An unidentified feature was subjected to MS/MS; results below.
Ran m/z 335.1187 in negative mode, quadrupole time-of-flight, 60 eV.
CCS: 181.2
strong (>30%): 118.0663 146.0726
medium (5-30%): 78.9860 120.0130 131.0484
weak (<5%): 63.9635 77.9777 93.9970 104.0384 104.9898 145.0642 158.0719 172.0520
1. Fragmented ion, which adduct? [M-H]-
2. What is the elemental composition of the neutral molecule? C15H20N4O3S
3. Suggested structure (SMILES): Cc1n[nH]c2cc(NC(=O)C3CCCN(S(C)(=O)=O)C3)ccc12
